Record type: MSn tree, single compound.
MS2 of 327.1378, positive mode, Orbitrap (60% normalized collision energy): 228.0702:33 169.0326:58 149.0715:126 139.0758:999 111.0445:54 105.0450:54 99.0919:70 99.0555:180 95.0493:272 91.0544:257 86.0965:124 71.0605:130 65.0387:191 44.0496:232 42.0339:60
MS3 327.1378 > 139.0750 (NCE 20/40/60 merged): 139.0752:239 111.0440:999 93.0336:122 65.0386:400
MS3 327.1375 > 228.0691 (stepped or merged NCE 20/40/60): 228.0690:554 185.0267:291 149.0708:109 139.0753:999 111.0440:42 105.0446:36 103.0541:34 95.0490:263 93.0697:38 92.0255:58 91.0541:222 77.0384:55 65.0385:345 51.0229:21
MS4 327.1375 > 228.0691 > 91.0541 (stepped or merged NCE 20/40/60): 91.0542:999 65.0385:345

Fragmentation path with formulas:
C15H23N2O4S+ -(C5H9NO)-> C10H14NO3S+ -(C3H7NO3S)-> C7H7+
Adduct	[M+H]+
Formula	C15H22N2O4S
Smiles	CCOc1cccc(S(=O)(=O)N2CCN(C(C)C)C(=O)C2)c1
